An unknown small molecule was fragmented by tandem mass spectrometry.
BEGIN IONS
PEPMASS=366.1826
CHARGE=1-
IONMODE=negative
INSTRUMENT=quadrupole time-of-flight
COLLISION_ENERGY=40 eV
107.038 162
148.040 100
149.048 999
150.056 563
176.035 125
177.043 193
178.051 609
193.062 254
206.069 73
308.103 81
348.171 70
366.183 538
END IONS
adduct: [M-H]-
formula: C21H25N3O3
smiles: CC(=O)Nc1ccc(O)c(C(=O)N(C)Cc2ccccc2N2CCCC2)c1
